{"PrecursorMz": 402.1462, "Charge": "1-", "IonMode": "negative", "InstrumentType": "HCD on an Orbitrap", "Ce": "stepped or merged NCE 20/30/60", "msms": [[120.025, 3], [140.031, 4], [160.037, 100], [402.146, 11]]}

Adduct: [M-H]-
Candidate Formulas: C13H25ClF3N7S (+0.5 ppm), C12H26FN5O7S (-0.5 ppm), C18H24F3N3O2S (-1.6 ppm), C14H27ClFN3O7 (+3.3 ppm), C17H30N3O2PS2 (+4.4 ppm); 63 CHNOPSFCl formulas within 5 ppm
Formula: C18H24F3N3O2S
Smiles: O=C(NCC1(N2CCOCC2)CCSCC1)Nc1ccccc1C(F)(F)F
